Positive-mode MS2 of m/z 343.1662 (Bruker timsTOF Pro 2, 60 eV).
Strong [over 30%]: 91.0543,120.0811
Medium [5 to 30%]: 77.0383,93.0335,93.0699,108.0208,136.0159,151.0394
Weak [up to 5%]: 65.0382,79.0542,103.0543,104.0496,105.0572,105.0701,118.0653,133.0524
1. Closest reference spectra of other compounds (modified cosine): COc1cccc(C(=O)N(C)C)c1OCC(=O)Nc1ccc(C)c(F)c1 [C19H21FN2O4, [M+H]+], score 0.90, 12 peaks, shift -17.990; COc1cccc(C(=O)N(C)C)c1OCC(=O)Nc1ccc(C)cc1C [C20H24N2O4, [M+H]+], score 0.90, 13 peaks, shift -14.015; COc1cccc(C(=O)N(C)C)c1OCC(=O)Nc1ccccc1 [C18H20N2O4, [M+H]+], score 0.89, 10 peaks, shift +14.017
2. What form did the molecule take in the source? [M+H]+
3. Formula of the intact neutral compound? C19H22N2O4
4. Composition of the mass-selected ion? C19H23N2O4+
5. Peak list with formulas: 151.0394 C8H7O3+; 120.0811 C8H10N+; 118.0653 C8H8N+; 93.0699 C7H9+; 93.0335 C6H5O+; 91.0543 C7H7+; 77.0383 C6H5+
6. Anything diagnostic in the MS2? 77.0383 = phenyl
7. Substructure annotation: amide; methoxy; benzene ring
8. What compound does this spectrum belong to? 3-methoxy-N,N-dimethyl-2-{[(4-methylphenyl)carbamoyl]methoxy}benzamide
9. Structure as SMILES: COc1cccc(C(=O)N(C)C)c1OCC(=O)Nc1ccc(C)cc1
